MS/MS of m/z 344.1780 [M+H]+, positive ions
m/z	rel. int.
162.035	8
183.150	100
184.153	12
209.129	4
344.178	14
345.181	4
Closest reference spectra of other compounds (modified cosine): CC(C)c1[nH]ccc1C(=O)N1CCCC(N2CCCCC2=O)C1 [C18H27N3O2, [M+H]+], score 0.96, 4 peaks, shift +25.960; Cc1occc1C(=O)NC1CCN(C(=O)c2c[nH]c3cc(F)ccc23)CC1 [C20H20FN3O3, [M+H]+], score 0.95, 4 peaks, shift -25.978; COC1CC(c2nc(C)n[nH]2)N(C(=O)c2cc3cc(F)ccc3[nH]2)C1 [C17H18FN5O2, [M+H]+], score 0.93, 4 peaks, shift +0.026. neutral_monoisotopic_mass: 343.1696. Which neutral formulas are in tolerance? C17H27FNO3P (-1.6 ppm), C19H22FN3O2 (+3.3 ppm), C17H30NO2PS (-8.1 ppm); 43 CHNOPSFCl formulas within 10 ppm. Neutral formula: C19H22FN3O2. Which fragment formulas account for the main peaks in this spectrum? 209.129 C11H17N2O2+, 183.150 C10H19N2O+, 162.035 C9H5FNO+. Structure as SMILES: O=C(c1c[nH]c2cccc(F)c12)N1CCCC(N2CCCC2=O)CC1. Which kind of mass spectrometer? Bruker timsTOF Pro 2. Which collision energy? 20 eV. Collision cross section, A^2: 177.1.
